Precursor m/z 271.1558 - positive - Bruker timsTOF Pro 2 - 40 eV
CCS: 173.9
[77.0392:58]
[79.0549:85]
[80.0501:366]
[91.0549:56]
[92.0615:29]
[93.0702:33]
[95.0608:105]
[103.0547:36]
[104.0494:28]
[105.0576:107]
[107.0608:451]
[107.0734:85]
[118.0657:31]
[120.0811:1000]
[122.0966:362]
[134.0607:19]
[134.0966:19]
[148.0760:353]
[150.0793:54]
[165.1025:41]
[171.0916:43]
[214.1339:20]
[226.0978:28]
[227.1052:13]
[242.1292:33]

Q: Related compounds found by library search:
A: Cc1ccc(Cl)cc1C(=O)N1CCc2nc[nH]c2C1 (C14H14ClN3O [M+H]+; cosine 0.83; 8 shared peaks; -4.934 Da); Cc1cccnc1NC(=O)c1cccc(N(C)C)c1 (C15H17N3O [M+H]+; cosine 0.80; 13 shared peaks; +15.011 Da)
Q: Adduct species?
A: [M+H]+
Q: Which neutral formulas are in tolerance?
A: C15H18N4O (+1.7 ppm), C11H24ClFN2O2 (-9.3 ppm), C9H23ClN4O3 (+9.8 ppm); 16 CHNOPSFCl formulas within 10 ppm
Q: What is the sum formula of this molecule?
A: C15H18N4O
Q: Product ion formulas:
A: 120.0811 C8H10N+, 107.0608 C6H7N2+, 80.0501 C5H6N+
Q: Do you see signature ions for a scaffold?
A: 77.0392 = phenyl
Q: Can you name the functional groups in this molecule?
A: amide; aniline nitrogen; benzene ring; imidazole
Q: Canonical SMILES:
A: CN(C)c1cccc(C(=O)N2CCc3nc[nH]c3C2)c1
